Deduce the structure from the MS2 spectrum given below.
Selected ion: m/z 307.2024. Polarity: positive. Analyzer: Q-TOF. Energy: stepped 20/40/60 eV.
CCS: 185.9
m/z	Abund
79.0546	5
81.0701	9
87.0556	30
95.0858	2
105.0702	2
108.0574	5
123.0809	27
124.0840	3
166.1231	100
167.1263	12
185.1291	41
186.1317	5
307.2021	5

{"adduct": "[M+H]+", "neutral_mass": "306.1943", "precursor_ion": "C17H27N2O3+", "fragments": "185.1291 C9H17N2O2+, 166.1231 C10H16NO+, 123.0809 C8H11O+, 108.0574 C7H8O+, 87.0556 C3H7N2O+, 81.0701 C6H9+, 79.0546 C6H7+", "formula": "C17H26N2O3", "rdbe": "6", "groups": "alcohol; urea; benzene ring", "smiles": "Cc1cc(C)cc(OCCNC(=O)NC2CCC(O)CC2)c1"}
